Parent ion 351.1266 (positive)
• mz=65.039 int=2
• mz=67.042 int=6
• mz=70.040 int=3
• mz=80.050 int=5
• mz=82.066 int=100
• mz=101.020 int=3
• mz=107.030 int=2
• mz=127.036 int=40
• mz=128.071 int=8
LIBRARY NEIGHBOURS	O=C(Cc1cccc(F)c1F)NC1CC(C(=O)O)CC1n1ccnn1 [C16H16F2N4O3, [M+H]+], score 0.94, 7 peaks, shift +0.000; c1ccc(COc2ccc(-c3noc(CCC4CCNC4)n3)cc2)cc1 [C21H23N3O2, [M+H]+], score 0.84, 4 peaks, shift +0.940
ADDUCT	[M+H]+
CANDIDATE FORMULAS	C16H16F2N4O3 (+0.8 ppm), C8H24Cl2N8OS (+6.4 ppm), C17H25Cl2FO2 (-6.4 ppm), C14H24ClN2O4P (+8.9 ppm); 93 CHNOPSFCl formulas within 10 ppm
FORMULA	C16H16F2N4O3
NAME	(3R,4S)-3-[2-(2,5-difluorophenyl)acetamido]-4-(1H-1,2,3-triazol-1-yl)cyclopentane-1-carboxylic acid
SMILES	O=C(Cc1cc(F)ccc1F)NC1CC(C(=O)O)CC1n1ccnn1
INSTRUMENT	Bruker timsTOF Pro 2
COLLISION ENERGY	60 eV
CCS	171.6
